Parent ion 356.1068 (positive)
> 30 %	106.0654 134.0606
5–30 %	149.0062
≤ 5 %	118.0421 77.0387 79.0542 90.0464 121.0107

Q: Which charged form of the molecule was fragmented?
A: [M+H]+
Q: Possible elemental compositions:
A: C12H22ClF4NO2S (-0.2 ppm), C18H17N3O3S (+1.3 ppm), C13H12F3N7O2 (-2.6 ppm), C7H18Cl2F3N9 (-5.4 ppm), C15H19Cl2N5O (+8.0 ppm); 93 CHNOPSFCl formulas within 10 ppm
Q: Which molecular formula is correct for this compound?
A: C18H17N3O3S
Q: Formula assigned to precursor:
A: C18H18N3O3S+
Q: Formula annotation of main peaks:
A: 149.0062 C8H5OS+, 134.0606 C8H8NO+, 106.0654 C7H8N+
Q: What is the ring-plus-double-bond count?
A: 12
Q: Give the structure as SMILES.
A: CCOc1ccccc1-c1nnc(SCc2ccc(C(N)=O)cc2)o1
Q: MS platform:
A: Bruker timsTOF Pro 2
Q: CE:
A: 40 eV
Q: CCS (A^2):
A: 174.2
